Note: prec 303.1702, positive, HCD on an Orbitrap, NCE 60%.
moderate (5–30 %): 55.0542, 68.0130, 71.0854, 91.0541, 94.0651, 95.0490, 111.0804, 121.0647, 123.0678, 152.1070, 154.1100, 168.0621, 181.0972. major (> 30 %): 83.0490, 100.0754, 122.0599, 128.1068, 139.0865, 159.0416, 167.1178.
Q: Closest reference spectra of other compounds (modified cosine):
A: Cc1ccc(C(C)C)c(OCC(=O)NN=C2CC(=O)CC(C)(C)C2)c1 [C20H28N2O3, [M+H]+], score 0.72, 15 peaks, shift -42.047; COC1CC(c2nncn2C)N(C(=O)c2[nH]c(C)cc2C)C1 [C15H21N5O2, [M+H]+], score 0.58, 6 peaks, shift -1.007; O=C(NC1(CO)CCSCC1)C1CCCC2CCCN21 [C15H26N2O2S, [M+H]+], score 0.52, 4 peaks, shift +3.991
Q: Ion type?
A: [M+H]+
Q: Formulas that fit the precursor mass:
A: C15H24F2N2S (+0.3 ppm), C17H22N2O3 (-0.4 ppm), C14H26ClF3O (+1.6 ppm), C10H19FN8O2 (+4.7 ppm); 13 CHNOPSFCl formulas within 5 ppm
Q: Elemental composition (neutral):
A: C17H22N2O3
Q: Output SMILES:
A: C1(=NNC(=O)COc2ccccc2C)CC(=O)CC(C)(C)C1
